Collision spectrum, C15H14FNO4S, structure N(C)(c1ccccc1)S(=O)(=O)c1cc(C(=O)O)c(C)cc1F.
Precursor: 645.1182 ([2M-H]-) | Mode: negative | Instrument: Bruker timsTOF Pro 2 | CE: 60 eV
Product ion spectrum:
Large:
106.067 170.028 [C7H8NO2S-] 172.000 [C7H5FO2S-]
Small:
124.033 [C7H5FO-] 278.066 [C14H13FNO2S-]
